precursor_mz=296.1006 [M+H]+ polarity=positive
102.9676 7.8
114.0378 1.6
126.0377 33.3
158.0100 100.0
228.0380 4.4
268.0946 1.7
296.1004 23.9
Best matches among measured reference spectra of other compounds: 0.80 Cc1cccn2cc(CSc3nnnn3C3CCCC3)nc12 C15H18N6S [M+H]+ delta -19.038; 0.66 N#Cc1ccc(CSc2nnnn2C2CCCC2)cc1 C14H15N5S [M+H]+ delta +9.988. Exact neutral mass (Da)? 295.0925. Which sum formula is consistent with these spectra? C12H17N5S2. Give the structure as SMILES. CCc1nc(CSc2nnnn2C2CCCC2)cs1. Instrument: Bruker timsTOF Pro 2. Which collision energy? 20 eV. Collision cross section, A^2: 167.3.
